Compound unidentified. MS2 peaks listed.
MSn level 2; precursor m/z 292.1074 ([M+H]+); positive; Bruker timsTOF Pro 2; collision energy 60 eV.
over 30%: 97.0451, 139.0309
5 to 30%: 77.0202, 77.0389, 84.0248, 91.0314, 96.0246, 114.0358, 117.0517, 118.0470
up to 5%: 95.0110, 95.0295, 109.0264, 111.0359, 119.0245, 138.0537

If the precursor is [M+H]+, then M = 292.1074 - 1.0073 = 291.1001 Da.
Formula: C12H13F4N3O, +2.2 ppm, RDBE 6 (one of 35 candidates at 10 ppm).
The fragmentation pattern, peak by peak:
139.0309 C6H4FN2O+, loss of C6H10F3N
118.0470 C5H6F2N+, loss of C7H8F2N2O
117.0517 C6H7F2+, loss of C6H7F2N3O
111.0359 C5H4FN2+, loss of C7H10F3NO
97.0451 C6H6F+, loss of C6H8F3N3O
96.0246 C5H3FN+, loss of C7H11F3N2O
77.0202 C3H3F2+, loss of C9H11F2N3O
Fragmentation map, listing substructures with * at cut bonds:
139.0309 *C(=O)Nc1ccncc1F
111.0359 *Nc1ccncc1F
96.0246 *c1ccncc1F
We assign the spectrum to N-(3-fluoropyridin-4-yl)-4-(trifluoromethyl)piperidine-1-carboxamide, formula C12H13F4N3O, SMILES O=C(Nc1ccncc1F)N1CCC(C(F)(F)F)CC1.
